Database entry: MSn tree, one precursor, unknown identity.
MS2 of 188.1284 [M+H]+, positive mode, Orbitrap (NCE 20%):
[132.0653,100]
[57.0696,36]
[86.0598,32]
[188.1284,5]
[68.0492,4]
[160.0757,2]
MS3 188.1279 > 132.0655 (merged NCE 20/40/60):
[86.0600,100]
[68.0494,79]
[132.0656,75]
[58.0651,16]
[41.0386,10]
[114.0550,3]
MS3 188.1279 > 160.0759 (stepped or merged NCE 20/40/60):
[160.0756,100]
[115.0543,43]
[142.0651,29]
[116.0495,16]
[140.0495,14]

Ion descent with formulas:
C9H18NO3+ -(C4H8)-> C5H10NO3+
- Molecular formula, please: C9H17NO3
- What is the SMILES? CC(C)(C)OC1CNC(C(=O)O)C1
- Molecule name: H-Hyp(tBu)-OH
